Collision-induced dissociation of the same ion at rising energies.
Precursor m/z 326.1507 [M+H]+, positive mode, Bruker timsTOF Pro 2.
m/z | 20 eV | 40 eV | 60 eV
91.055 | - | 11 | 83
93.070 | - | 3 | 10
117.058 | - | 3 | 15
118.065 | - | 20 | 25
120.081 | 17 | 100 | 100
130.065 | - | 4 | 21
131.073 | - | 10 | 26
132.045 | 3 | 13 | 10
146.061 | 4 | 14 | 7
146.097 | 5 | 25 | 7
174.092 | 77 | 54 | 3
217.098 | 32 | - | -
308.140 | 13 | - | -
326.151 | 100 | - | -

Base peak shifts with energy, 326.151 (C18H20N3O3+) first, then 120.081 (C8H10N+) at the top of the ramp.
formula	C18H19N3O3
smiles	Cc1ccc(N2CCC(NC(=O)c3cc(C4CC4)on3)C2=O)cc1
